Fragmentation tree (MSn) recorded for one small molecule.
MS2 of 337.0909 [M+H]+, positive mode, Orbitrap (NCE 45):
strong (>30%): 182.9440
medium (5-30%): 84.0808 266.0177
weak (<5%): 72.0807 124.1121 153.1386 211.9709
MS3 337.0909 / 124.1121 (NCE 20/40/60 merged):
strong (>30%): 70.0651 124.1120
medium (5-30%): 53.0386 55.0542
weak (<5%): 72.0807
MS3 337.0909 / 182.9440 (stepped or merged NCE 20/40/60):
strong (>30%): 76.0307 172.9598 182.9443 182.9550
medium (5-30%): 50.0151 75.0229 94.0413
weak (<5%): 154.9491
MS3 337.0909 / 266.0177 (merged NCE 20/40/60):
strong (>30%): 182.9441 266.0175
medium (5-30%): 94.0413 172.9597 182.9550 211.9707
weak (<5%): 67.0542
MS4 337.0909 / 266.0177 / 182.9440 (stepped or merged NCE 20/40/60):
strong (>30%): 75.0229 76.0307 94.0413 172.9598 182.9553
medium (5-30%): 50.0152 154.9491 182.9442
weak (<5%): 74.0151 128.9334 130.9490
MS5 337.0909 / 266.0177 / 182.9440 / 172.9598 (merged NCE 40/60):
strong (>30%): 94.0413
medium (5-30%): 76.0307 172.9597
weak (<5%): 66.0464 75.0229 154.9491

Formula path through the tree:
C16H22BrN2O+, minus C8H8BrNO gives C8H14N+
C16H22BrN2O+, minus C9H18N2 gives C7H4BrO+
C16H22BrN2O+, minus C4H9N gives C12H13BrNO+, minus C5H9N gives C7H4BrO+
FORMULA	C16H21BrN2O
SMILES	c1(Br)cccc(C(=O)N2CCC(N3CCCC3)CC2)c1
